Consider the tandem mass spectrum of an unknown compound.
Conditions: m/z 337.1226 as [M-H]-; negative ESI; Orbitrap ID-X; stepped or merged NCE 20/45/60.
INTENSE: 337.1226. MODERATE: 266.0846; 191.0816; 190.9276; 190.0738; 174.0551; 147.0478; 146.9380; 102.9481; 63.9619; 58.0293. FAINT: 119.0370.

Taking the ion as [M-H]-, the neutral mass is 337.1226 + 1.0073 = 338.1299 Da.
34 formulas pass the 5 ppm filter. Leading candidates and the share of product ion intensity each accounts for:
C16H22N2O4S -0.4 ppm, 71%
C14H16F2N6O2 -1.2 ppm, 50%
C9H22N8O2S2 -2.5 ppm, 44%
C10H23N6O3PS +2.6 ppm, 62%
C9H19FN8O3S +4.1 ppm, 71%
Parsimony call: C16H22N2O4S (-0.4 ppm, RDBE 7) beats C9H19FN8O3S, which covers the fragments equally but needs more heteroatom kinds.
With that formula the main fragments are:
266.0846 C13H16NO3S-, loss of C3H5NO
191.0816 C10H11N2O2-, loss of C6H10O2S
190.0738 C10H10N2O2-, loss of C6H11O2S
174.0551 C10H8NO2-, loss of C6H13NO2S
147.0478 C6H11O2S-, loss of C10H10N2O2
63.9619 O2S-, loss of C16H21N2O2
58.0293 C2H4NO-, loss of C14H17NO3S
The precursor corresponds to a C16H22N2O4S species with structure CN1CCOc2ccc(NS(=O)(=O)C3CCCCC3)cc2C1=O.
Alternative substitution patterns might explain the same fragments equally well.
